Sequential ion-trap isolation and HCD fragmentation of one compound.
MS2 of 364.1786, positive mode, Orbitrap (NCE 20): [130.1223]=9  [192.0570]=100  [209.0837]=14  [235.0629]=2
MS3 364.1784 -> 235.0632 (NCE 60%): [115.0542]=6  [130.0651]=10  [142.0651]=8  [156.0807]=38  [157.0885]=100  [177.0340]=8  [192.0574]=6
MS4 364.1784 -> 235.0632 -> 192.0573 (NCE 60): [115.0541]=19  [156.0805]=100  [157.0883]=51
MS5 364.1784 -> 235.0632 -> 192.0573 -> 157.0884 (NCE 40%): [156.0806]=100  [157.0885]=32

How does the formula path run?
C19H27ClN3O2+ -(C7H15NO)-> C12H12ClN2O+ -(CHNO)-> C11H11ClN+ -(Cl)-> C11H11N+
What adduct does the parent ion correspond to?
[M+H]+
Which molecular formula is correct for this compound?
C19H26ClN3O2
SMILES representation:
Cn1cc(CCNC(=O)NC2CCC(CO)CC2)c2ccc(Cl)cc21
